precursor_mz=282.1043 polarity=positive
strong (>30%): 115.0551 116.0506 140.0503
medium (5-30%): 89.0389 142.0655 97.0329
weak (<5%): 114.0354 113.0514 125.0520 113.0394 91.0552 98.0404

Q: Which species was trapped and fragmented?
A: [M+H]+
Q: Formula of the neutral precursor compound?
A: C16H12FN3O
Q: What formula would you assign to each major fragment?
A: 142.0655 C10H8N+; 125.0520 C6H6FN2+; 113.0514 C5H6FN2+; 97.0329 C5H4FN+
Q: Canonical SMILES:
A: N#Cc1ccc(C2(C(=O)Nc3ccncc3F)CC2)cc1
Q: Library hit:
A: 1-(4-cyanophenyl)-N-(3-fluoropyridin-4-yl)cyclopropane-1-carboxamide
Q: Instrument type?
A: Bruker timsTOF Pro 2
Q: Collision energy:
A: 60 eV
Q: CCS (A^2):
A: 169.3
